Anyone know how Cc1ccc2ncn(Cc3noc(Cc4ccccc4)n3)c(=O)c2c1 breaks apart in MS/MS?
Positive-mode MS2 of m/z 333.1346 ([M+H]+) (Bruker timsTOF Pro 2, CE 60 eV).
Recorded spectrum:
Dominant, 30-100%: 91.055,146.061,161.072,133.053,159.056,130.066,200.083.
